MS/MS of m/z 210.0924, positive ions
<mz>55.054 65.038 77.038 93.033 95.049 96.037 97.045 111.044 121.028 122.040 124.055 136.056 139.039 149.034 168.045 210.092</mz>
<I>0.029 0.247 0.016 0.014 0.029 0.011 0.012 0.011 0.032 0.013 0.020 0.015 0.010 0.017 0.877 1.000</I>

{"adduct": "[M+H]+", "formula": "C11H12FNO2", "smiles": "c1(C(=O)O)ccc(N2CCCC2)c(F)c1", "name": "3-fluoro-4-pyrrolidinobenzoic acid", "instrument": "Orbitrap ID-X", "collision_energy": "stepped or merged NCE 20/45/60"}
